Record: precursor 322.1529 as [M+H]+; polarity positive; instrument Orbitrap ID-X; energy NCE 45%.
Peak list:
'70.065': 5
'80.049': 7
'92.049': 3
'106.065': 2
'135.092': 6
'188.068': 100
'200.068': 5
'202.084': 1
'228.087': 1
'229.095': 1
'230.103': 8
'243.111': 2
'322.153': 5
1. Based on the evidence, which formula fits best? C17H18F3N3
2. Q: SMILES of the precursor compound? FC(F)(F)c1cccc(N2CCN(Cc3ccncc3)CC2)c1
